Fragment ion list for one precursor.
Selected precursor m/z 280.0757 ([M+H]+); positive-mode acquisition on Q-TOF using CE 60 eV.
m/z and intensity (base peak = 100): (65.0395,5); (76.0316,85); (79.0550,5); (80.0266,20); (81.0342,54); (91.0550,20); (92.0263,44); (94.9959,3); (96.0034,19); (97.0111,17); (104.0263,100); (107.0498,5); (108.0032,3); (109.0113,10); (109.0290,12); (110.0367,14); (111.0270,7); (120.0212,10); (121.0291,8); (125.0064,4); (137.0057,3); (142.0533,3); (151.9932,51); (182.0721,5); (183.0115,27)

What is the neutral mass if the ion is [M+H]+? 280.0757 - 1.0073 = 279.0684 Da.
There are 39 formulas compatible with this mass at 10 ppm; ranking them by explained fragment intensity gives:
C9H14FN3O4S -1.7 ppm, 100%
C12H13N3O3S +2.4 ppm, 100%
C9H11F2N3O5 +6.3 ppm, 100%
The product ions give C12H13N3O3S and C9H11F2N3O5 the same support; formula: C12H13N3O3S (+2.4 ppm, RDBE 8).
Peak-by-peak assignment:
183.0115 C8H7O3S+, loss of C4H7N3
111.0270 C6H7S+, loss of C6H7N3O3
109.0113 C6H5S+, loss of C6H9N3O3
97.0111 C5H5S+, loss of C7H9N3O3
96.0034 C5H4S+, loss of C7H10N3O3
79.0550 C6H7+, loss of C6H7N3O3S
76.0316 C6H4+, loss of C6H10N3O3S
Possible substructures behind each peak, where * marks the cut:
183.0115 *C(=O)c1ccccc1S(C)(=O)=O
79.0550 *c1ccccc1*
76.0316 *c1ccccc1*
Structure: Cn1ccc(NC(=O)c2ccccc2S(C)(=O)=O)n1 (C12H13N3O3S).
